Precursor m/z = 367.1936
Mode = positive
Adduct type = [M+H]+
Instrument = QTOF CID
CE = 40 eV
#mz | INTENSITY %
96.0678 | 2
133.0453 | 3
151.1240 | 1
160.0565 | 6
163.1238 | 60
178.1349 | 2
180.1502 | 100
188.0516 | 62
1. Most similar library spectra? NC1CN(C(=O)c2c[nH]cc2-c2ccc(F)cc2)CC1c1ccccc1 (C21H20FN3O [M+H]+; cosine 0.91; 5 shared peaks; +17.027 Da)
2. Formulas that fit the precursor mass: C21H23FN4O (+2.0 ppm), C20H28ClFN2O (-3.0 ppm), C13H22N10O3 (-3.6 ppm), C13H27F5N4S (-3.6 ppm); 55 CHNOPSFCl formulas within 10 ppm
3. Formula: C21H23FN4O
4. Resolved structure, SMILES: Cn1ccnc1CC1CCN(C(=O)c2c[nH]cc2-c2ccc(F)cc2)CC1
5. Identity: 1-[4-(4-fluorophenyl)-1H-pyrrole-3-carbonyl]-4-[(1-methyl-1H-imidazol-2-yl)methyl]piperidine
